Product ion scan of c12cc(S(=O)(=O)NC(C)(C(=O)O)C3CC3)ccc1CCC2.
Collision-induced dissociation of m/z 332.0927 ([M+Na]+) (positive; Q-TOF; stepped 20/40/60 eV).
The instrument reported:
strong (>30%): 220.0406
medium (5-30%): 111.0353 117.0546 137.0948 140.0825 157.0982 332.0923
